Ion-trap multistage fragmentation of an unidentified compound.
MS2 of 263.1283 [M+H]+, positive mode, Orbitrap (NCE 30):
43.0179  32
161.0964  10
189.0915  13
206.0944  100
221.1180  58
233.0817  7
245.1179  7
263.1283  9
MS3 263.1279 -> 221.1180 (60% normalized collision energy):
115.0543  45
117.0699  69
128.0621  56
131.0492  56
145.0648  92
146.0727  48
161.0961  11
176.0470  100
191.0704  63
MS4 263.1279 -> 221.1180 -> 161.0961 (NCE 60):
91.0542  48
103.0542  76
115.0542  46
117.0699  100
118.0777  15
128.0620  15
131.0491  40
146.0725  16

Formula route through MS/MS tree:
C15H19O4+ -(C2H2O)-> C13H17O3+ -(C2H4O2)-> C11H13O+
{"formula": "C15H18O4", "smiles": "COc1cc(C(C)=O)c(OC)c2c1OC(C)(C)C=C2", "name": "Ethanone, 1-(5,8-dimethoxy-2,2-dimethyl-2H-1-benzopyran-6-yl)-"}
